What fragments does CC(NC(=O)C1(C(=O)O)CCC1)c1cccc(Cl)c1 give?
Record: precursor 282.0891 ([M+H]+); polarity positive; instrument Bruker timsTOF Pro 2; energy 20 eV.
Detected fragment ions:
short (below 5%)	103.0551 [C8H7+]; 127.0402 [C6H7O3+]
medium (5-30%)	98.0609 [C5H8NO+]; 126.0558 [C6H8NO2+]; 144.0664 [C6H10NO3+]
tall (above 30% of base peak)	139.0314 [C8H8Cl+]
Ion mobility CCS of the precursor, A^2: 165.4
